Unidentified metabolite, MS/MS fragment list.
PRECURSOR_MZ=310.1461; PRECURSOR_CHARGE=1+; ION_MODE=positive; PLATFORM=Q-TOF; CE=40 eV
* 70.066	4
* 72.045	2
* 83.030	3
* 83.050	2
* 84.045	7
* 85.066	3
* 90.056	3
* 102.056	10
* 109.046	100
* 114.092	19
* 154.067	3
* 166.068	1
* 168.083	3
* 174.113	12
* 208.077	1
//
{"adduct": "[M+H]+", "neutral_mass": "309.1376", "precursor_ion": "C16H21FNO4+", "fragments": "174.113 C8H16NO3+; 114.092 C6H12NO+; 109.046 C7H6F+; 102.056 C4H8NO2+; 90.056 C3H8NO2+; 85.066 C5H9O+; 84.045 C4H6NO+; 70.066 C4H8N+", "diagnostic_ions": "109.046 = fluorobenzyl", "formula": "C16H20FNO4", "rdbe": "7", "groups": "carboxylic acid, amide, benzene ring, aryl fluoride", "smiles": "O=C(O)CCN(C(=O)Cc1ccccc1F)C1CCOCC1"}
